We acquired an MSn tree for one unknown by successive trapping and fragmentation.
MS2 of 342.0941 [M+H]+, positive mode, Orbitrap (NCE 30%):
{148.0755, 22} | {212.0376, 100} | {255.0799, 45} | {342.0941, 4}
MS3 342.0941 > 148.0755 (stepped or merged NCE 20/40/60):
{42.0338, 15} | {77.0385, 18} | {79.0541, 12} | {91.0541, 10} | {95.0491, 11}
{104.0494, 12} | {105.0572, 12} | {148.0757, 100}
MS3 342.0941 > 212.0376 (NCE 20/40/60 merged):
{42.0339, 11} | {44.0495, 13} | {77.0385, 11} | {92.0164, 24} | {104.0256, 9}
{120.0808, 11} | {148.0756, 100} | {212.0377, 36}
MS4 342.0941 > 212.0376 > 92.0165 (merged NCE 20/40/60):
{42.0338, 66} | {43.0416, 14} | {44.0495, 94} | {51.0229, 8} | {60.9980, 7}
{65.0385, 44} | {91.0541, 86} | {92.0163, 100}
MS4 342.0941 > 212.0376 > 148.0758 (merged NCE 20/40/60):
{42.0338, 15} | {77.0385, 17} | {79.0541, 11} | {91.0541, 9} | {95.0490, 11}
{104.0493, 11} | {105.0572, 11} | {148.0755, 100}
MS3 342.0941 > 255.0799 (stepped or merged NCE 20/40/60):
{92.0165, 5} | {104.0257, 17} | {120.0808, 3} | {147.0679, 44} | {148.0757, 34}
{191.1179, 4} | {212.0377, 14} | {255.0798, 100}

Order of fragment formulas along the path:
C14H20N3O3S2+ -(C5H10N2O2S2)-> C9H10NO+
C14H20N3O3S2+ -(C5H10N2S)-> C9H10NO3S+ -(C7H4O2)-> C2H6NOS+
C14H20N3O3S2+ -(C5H10N2S)-> C9H10NO3S+ -(O2S)-> C9H10NO+
C14H20N3O3S2+ -(C3H5NS)-> C11H15N2O3S+
Molecular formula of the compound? C14H19N3O3S2
Elucidated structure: CCSC1=NCCN1C(=O)c1ccc(S(=O)(=O)N(C)C)cc1
